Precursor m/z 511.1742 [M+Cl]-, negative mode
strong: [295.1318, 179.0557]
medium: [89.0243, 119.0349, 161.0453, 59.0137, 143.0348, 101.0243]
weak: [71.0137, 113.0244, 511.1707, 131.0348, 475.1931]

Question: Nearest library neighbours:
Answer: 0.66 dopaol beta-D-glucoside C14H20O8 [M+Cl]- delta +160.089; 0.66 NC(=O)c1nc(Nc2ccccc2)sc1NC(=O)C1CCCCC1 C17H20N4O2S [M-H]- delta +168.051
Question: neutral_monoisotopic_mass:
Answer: 476.2046
Question: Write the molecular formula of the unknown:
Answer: C25H32O9
Question: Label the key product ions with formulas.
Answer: 179.0557 C6H11O6-, 119.0349 C4H7O4-, 89.0243 C3H5O3-
Question: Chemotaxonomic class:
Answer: Phenylpropanoids and polyketides > Diarylheptanoids > Linear diarylheptanoids
Question: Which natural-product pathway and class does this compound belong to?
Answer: Shikimates and Phenylpropanoids; Diarylheptanoids; Linear diarylheptanoids
Question: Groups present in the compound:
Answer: ketone, phenol, alcohol, glycoside, benzene ring
Question: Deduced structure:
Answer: O=C(CCc1ccc(O)cc1)CC(CCc1ccc(O)cc1)OC1OC(CO)C(O)C(O)C1O
Question: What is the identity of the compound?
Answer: 1,7-bis(4-hydroxyphenyl)-5-[(2R,3R,4S,5S,6R)-3,4,5-trihydroxy-6-(hydroxymethyl)oxan-2-yl]oxyheptan-3-one
Question: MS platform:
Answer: Orbitrap ID-X
Question: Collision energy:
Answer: NCE 20
